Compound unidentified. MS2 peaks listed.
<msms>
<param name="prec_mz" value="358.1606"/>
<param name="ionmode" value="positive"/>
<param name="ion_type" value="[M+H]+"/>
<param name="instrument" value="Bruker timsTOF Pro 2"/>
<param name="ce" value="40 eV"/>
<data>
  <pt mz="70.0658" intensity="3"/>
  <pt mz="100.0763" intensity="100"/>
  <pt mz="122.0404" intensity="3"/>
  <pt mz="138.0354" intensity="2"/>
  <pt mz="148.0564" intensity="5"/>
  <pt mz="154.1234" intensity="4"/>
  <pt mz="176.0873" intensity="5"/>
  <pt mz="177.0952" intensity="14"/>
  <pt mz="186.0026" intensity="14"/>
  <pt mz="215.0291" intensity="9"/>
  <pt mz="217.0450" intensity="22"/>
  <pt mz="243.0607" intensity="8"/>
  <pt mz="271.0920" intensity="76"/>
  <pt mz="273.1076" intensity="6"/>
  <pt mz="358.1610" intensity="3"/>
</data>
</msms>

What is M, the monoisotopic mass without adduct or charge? 357.1522. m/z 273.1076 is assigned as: C12H18FN2O2S+. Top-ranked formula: C16H24FN3O3S. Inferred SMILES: CNS(=O)(=O)c1ccc(N2CCC(CN3CCOCC3)C2)c(F)c1.
